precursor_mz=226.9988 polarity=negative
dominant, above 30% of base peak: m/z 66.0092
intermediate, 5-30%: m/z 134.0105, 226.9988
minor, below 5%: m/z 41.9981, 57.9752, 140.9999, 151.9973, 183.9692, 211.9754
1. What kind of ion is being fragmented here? [M-H]-
2. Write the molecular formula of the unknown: C5H4N6O3S
3. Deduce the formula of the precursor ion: C5H3N6O3S-
4. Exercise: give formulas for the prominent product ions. 134.0105 C4N5O-, 41.9981 CNO-
5. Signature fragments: 41.9981 = cyanate
6. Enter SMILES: CSc1nc2nnc([N+](=O)[O-])c(=O)n2[nH]1
7. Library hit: Riamilovir
8. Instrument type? Orbitrap ID-X
9. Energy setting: NCE 30%
